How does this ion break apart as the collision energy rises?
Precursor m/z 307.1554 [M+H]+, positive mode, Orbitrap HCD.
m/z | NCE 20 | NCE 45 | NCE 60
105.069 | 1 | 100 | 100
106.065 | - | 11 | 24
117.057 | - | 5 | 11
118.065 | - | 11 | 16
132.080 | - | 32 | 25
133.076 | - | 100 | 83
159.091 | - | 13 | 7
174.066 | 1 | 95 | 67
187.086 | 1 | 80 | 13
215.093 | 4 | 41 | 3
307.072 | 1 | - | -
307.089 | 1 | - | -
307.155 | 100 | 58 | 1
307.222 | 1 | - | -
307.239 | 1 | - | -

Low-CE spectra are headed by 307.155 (C18H19N4O+); high-CE spectra are headed by 105.069 (C8H9+).
{"fragments": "215.093 C11H11N4O+; 106.065 C7H8N+; 105.069 C8H9+", "formula": "C18H18N4O", "smiles": "Cc1ccc(Cc2n[nH]c(N(C)c3ccccc3)nc2=O)cc1"}
